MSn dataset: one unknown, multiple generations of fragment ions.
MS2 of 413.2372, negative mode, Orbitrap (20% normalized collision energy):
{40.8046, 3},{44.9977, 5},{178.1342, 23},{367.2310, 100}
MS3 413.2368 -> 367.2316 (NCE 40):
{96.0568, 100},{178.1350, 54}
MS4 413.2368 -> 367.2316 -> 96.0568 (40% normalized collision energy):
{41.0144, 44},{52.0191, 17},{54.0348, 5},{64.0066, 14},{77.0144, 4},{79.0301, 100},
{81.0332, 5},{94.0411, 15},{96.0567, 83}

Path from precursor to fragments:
C20H31F2N4O3- -(CH2O2)-> C19H29F2N4O- -(C15H23F2NO)-> C4H6N3-
- Adduct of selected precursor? [M+HCOO]-
- Assigned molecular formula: C19H30F2N4O
- Putative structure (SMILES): C(=O)(Nc1nn(C2CCCCC2)cc1C)NC(C)C1CCC(F)(F)CC1
